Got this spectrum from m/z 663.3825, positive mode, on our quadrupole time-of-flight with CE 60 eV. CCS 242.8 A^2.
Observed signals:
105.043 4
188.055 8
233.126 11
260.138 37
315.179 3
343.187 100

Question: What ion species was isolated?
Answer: [2M+Na]+
Question: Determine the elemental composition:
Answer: C15H24N6O2
Question: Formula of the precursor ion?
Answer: C30H48N12NaO4+
Question: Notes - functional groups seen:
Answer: urea
Question: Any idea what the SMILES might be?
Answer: O=C(NCc1nnnn1C1CC1)N1CCOCC(C2CCC2)C1
Question: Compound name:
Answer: 6-cyclobutyl-N-[(1-cyclopropyl-1H-1,2,3,4-tetrazol-5-yl)methyl]-1,4-oxazepane-4-carboxamide
